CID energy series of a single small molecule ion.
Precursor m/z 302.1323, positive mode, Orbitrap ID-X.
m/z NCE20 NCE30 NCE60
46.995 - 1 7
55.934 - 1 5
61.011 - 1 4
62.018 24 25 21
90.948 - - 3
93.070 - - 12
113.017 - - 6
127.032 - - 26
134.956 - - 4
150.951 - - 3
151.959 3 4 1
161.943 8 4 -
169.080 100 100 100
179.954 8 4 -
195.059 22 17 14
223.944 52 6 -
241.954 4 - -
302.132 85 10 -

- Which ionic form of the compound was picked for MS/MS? [M+H]+
- Assign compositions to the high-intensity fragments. 195.059 C9H11N2OS+; 169.080 C8H13N2S+; 127.032 C5H7N2S+; 93.070 C7H9+
- Proposed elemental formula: C16H19N3OS
- Structure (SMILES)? Cc1ccc(NC(=O)Nc2nc3c(s2)CC(C)CC3)cc1
- Name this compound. 1-(4-methylphenyl)-3-(6-methyl-4,5,6,7-tetrahydro-1,3-benzothiazol-2-yl)urea
